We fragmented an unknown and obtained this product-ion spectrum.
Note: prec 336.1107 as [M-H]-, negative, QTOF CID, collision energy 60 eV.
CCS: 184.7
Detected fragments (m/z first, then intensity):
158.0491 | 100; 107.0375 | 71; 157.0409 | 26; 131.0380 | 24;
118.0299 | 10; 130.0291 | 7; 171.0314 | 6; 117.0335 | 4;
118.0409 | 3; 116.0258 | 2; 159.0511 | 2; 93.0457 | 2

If [M-H]- is correct, the neutral compound is 336.1107 + 1.0073 = 337.1180 Da.
Taking C17H15N5O3 from the 59 candidates at 10 ppm (+1.4 ppm error, RDBE 13).
Candidate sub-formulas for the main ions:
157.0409 C9H5N2O-, loss of C8H9N3O2
118.0409 C6H4N3-, loss of C11H10N2O3
Explained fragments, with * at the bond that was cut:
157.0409 *Oc1ccc(-n2ccc(*)n2)cc1
Candidate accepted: c1cc(OC)ccc1-n1ccc(C(=O)Nc2cnccc2C(N)=O)n1, C17H15N5O3.
